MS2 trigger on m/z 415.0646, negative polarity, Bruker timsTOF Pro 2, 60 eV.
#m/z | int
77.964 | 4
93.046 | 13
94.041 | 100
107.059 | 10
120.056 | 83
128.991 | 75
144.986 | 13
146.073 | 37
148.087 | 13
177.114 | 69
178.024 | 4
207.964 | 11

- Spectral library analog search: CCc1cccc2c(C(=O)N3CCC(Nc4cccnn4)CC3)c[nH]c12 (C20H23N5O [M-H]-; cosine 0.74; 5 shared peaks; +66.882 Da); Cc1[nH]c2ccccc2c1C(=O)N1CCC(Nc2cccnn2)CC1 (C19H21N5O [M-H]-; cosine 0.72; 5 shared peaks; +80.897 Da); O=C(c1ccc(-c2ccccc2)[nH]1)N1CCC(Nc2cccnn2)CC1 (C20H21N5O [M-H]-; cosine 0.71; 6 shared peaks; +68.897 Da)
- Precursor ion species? [M+HCOO]-
- Monoisotopic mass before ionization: 370.0667
- Which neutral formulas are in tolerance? C15H16ClFN4O2S (-0.7 ppm), C16H17ClFN2O3P (+4.0 ppm), C11H9F3N10S (-5.5 ppm), C10H22ClF2N2O4PS (-8.2 ppm); 174 CHNOPSFCl formulas within 10 ppm
- Empirical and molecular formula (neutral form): C15H16ClFN4O2S
- Annotate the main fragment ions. 148.087 C8H10N3-, 146.073 C8H8N3-, 128.991 C6H3ClF-, 120.056 C6H6N3-, 94.041 C4H4N3-
- Functional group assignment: sulfonamide, benzene ring, piperidine, aryl fluoride, aryl chloride
- Translate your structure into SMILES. O=S(=O)(c1ccc(F)cc1Cl)N1CCC(Nc2cccnn2)CC1
- What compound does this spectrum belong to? N-[1-(2-chloro-4-fluorobenzenesulfonyl)piperidin-4-yl]pyridazin-3-amine
